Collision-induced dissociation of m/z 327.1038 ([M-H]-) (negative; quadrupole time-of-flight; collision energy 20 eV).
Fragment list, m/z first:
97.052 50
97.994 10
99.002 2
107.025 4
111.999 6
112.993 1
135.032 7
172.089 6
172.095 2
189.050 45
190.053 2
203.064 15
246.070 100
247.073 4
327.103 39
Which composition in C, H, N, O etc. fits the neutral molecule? C15H16N6OS
Proposed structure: Cc1ccccc1-n1ccnc1SCC(=O)NCc1c[nH]nn1
